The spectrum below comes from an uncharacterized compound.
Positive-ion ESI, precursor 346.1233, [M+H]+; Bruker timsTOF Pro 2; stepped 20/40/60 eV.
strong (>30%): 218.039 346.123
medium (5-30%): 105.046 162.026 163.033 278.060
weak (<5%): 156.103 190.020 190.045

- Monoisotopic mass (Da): 345.1147
- Any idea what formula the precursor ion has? C17H20N3O3S+
- Which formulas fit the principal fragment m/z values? 278.060 C12H12N3O3S+, 218.039 C10H8N3OS+, 163.033 C8H7N2S+, 162.026 C8H6N2S+
- Annotation, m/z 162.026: C8H6N2S+
- How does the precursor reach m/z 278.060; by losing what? C5H8
- Based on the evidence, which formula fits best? C17H19N3O3S
- Rings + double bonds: 10
- Functional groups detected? ester; amide; methoxy; pyridine; thiazole
- SMILES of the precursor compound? COC(=O)CN(C(=O)c1cnc(-c2ccncc2)s1)C1CCCC1
